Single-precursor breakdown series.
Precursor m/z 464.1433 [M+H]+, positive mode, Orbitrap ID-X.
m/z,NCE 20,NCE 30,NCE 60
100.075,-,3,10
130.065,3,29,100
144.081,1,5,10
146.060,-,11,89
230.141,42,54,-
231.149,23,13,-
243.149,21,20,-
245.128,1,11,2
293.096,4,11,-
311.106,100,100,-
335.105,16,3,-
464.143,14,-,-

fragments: 335.105 C16H19N2O4S+; 231.149 C14H19N2O+; 230.141 C14H18N2O+; 130.065 C9H8N+
formula: C22H23F2N3O4S
smiles: CCN(CC)C(=O)Cn1cc(S(=O)(=O)CC(=O)Nc2ccc(F)cc2F)c2ccccc21
